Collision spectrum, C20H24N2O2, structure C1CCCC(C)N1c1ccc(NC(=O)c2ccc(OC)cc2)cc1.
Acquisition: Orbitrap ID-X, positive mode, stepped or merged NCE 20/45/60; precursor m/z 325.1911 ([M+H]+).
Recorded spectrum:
Large (30-100%): 135.0437 [C8H7O2+]; 325.1910 [C20H25N2O2+]
Medium (5-30%): 55.0540 [C4H7+]; 122.0596 [C7H8NO+]; 242.1050 [C14H14N2O2+]; 243.1127 [C14H15N2O2+]; 255.1128 [C15H15N2O2+]
Small (0-5%): 146.0835 [C9H10N2+]; 189.1385 [C12H17N2+]
